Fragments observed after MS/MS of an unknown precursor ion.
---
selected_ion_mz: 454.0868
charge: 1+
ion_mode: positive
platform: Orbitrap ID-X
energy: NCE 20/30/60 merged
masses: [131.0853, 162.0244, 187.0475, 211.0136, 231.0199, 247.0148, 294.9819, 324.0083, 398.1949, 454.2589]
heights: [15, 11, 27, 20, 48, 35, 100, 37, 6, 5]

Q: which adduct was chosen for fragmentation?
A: [M+H]+
Q: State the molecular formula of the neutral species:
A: C20H18F3N3O2S2
Q: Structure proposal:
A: Cc1sc(-c2cc(C(F)(F)F)[nH]n2)cc1S(=O)(=O)N1CC=C(c2ccccc2)CC1
